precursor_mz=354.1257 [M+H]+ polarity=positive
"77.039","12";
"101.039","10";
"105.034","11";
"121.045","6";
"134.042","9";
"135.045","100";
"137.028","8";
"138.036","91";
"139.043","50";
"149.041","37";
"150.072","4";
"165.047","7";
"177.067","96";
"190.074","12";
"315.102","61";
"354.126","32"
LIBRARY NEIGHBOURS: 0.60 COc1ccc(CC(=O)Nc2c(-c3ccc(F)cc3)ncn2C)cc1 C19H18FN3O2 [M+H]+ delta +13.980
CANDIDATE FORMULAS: C16H17F2N3O4 (-0.8 ppm), C12H21F5NO3P (+1.4 ppm), C16H23ClF3NS (-2.2 ppm), C19H16FN3O3 (+2.4 ppm), C12H24F4NO2PS (-4.9 ppm); 85 CHNOPSFCl formulas within 10 ppm
FORMULA: C19H16FN3O3
DIAGNOSTIC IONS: 77.039 = phenyl
SMILES: C#CCOc1ccc(F)cc1NCc1nnc(-c2ccccc2OC)o1
NAME: 5-fluoro-N-{[5-(2-methoxyphenyl)-1,3,4-oxadiazol-2-yl]methyl}-2-(prop-2-yn-1-yloxy)aniline
INSTRUMENT: Bruker timsTOF Pro 2
COLLISION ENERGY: 20/40/60 eV combined
CCS: 181.9
